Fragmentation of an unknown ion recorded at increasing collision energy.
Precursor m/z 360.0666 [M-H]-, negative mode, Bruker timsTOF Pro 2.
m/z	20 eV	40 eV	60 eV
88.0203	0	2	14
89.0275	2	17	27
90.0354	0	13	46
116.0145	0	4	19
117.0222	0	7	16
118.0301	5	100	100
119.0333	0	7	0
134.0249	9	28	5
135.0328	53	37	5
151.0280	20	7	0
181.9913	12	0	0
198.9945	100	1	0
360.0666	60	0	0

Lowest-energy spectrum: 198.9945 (C7H5NO4S-) on top. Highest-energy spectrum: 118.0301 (C7H4NO-) on top.
Q: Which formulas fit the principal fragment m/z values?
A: 198.9945 C7H5NO4S-; 181.9913 C7H4NO3S-; 135.0328 C7H5NO2-; 134.0249 C7H4NO2-; 118.0301 C7H4NO-; 117.0222 C7H3NO-; 116.0145 C7H2NO-; 90.0354 C6H4N-
Q: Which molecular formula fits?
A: C16H15N3O5S
Q: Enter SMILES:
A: Cc1ccc(S(=O)(=O)N2c3ccccc3CC2C(N)=O)cc1[N+](=O)[O-]
